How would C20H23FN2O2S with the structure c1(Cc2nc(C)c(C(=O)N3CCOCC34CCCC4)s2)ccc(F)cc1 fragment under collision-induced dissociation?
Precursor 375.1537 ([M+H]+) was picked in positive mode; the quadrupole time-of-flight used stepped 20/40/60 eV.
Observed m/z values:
<mz>81.070 109.046 112.022 208.059 234.039 277.081 293.076 375.155</mz>
<h>5 8 17 6 13 6 7 100</h>
<ion>"C6H9+" "C7H6F+" "" "C11H11FNS+" "C12H9FNOS+" "C14H14FN2OS+" "C14H14FN2O2S+" "C20H24FN2O2S+"</ion>
CCS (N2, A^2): 193.9
